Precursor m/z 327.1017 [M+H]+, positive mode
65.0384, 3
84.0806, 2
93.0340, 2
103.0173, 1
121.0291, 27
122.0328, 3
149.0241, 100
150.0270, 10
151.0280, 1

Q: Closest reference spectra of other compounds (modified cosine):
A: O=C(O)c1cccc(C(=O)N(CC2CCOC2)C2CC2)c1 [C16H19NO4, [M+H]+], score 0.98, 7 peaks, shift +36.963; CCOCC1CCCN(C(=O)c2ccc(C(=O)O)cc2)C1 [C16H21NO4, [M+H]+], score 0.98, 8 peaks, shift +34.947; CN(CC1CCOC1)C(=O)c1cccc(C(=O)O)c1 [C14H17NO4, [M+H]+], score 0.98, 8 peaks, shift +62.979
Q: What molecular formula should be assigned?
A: C14H18N2O5S
Q: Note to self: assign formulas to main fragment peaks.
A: 149.0241 C8H5O3+; 121.0291 C7H5O2+
Q: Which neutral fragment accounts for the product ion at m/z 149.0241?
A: C6H14N2O2S
Q: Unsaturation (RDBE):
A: 7
Q: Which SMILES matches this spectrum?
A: CS(=O)(=O)N1CCC(CNC(=O)c2ccc(C(=O)O)cc2)C1
Q: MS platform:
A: Bruker timsTOF Pro 2
Q: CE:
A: 40 eV
Q: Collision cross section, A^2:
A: 174.3
